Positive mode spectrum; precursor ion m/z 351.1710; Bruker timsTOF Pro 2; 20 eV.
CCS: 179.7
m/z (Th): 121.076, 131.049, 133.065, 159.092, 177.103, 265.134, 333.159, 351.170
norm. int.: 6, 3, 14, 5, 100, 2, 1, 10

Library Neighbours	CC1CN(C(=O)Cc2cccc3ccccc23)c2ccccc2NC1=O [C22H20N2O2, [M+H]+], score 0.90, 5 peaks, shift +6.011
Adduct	[M+H]+
Formula	C21H22N2O3
Groups	amide; lactam; benzene ring
Smiles	CC1CN(C(=O)CC2CCOc3ccccc32)c2ccccc2NC1=O
